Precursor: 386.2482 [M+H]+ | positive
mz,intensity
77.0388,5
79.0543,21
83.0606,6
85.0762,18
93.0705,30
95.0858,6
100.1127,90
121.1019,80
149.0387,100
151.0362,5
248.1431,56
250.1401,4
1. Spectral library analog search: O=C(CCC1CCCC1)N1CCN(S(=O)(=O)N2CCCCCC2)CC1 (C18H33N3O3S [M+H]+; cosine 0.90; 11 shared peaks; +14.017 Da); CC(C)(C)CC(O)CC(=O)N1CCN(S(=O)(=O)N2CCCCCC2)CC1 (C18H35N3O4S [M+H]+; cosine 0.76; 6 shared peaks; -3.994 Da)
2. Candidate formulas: C19H35N3O3S (+2.6 ppm), C17H37F2N3S2 (+3.2 ppm), C16H37ClFN5S (-8.6 ppm); 39 CHNOPSFCl formulas within 10 ppm
3. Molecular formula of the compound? C19H35N3O3S
4. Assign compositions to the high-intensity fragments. 121.1019 C9H13+, 100.1127 C6H14N+, 93.0705 C7H9+
5. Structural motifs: amide; sulfonamide; piperazine
6. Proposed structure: C1CCC(CCC(=O)N2CCN(S(=O)(=O)N3CCCCCC3)CC2)CC1
7. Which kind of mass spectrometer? Bruker timsTOF Pro 2
8. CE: 40 eV
9. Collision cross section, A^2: 198.3
